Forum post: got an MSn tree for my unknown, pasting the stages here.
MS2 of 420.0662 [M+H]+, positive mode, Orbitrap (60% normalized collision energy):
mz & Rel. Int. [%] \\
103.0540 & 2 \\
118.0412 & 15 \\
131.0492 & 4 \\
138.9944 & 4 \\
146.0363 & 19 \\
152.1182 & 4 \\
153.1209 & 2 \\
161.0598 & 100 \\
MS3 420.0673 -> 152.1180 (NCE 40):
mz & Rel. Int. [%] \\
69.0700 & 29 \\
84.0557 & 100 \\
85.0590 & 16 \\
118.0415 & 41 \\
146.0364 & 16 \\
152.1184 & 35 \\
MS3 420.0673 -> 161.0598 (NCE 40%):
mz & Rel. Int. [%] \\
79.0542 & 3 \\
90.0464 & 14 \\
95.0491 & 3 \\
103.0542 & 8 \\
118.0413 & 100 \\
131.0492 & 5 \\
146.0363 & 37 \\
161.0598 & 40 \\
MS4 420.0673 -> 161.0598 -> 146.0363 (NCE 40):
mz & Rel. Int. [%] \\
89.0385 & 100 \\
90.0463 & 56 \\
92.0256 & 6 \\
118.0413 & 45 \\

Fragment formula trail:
C20H19ClNO5S+ -(C10H10ClNO3S)-> C10H9O2+ -(CH3)-> C9H6O2+
formula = C20H18ClNO5S
smiles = COc1cccc2cc(CNC(=O)C3(S(=O)(=O)c4ccc(Cl)cc4)CC3)oc12
